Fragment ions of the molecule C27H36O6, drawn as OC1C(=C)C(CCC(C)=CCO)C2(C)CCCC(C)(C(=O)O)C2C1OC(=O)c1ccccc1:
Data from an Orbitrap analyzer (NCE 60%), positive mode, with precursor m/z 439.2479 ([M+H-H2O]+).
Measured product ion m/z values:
67.0542 345 C5H7+
81.0697 508 C6H9+
93.0698 534 C7H9+
95.0857 348 C7H11+
105.0333 999 C7H5O+
105.0697 484 C8H9+
107.0854 344 C8H11+
109.1008 359 C8H13+
119.0852 398 C9H11+
127.0391 354
133.1009 344 C10H13+
147.1167 385 C11H15+
155.0856 386 C12H11+
159.1169 479 C12H15+
197.1330 662 C15H17+
